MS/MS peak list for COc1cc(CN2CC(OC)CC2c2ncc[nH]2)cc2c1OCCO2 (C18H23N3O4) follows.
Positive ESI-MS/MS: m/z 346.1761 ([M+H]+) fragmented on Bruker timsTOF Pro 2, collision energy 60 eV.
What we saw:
{77.0390=510 "C6H5+"; 79.0547=108 "C6H7+"; 91.0546=147 "C7H7+"; 92.0261=151 "C4H2N3+"; 108.0574=90 "C5H6N3+"; 120.0209=303; 136.0523=94; 138.0317=66; 151.0756=155 "C9H11O2+"; 153.0552=322 "C8H9O3+"; 161.0601=144 "C10H9O2+"; 179.0710=999 "C10H11O3+"}
